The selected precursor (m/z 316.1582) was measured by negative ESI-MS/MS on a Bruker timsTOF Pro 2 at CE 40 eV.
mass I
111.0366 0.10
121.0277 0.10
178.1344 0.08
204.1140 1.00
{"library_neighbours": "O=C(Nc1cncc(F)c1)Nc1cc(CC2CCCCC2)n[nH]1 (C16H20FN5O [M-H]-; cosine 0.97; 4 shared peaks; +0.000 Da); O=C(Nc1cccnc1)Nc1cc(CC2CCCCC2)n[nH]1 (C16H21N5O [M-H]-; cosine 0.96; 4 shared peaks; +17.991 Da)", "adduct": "[M-H]-", "formula": "C16H20FN5O", "groups": "urea, pyridine, pyrazole, aryl fluoride", "smiles": "O=C(Nc1cc(CC2CCCCC2)n[nH]1)Nc1ccncc1F"}
